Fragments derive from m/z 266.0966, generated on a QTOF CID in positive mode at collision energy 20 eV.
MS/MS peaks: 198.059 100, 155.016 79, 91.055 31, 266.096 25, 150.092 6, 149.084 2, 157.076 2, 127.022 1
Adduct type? [M+H]+
Provide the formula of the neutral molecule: C12H15N3O2S
Candidate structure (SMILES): CN(C)S(=O)(=O)c1cccc(Cn2cccn2)c1
